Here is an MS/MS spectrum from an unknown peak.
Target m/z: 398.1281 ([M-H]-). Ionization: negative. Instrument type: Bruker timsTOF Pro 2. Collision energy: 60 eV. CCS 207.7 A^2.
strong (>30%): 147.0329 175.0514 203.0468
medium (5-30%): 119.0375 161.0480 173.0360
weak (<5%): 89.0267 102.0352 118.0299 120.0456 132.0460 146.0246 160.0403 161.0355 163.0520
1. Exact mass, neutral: 399.1350
2. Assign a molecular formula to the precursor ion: C21H21ClN3O3-
3. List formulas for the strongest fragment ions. 203.0468 C10H7N2O3-, 175.0514 C9H7N2O2-, 173.0360 C9H5N2O2-
4. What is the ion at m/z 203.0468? C10H7N2O3-
5. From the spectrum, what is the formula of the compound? C21H22ClN3O3
6. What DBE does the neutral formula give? 12
7. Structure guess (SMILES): O=C1COc2cc(C(=O)NCC(c3cccc(Cl)c3)N3CCCC3)ccc2N1
